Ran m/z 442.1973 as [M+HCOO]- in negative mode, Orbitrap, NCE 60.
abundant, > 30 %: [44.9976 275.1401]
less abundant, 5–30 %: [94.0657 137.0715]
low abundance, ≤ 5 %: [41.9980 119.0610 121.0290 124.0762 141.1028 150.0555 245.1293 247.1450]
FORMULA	C22H27N3O4
SMILES	Cc1cc(C)c(C(=O)N2CCC(CC(=O)NCc3ccc4c(c3)OCO4)CC2)[nH]1
NAME	N-[(2H-1,3-BENZODIOXOL-5-YL)METHYL]-2-[1-(3,5-DIMETHYL-1H-PYRROLE-2-CARBONYL)PIPERIDIN-4-YL]ACETAMIDE
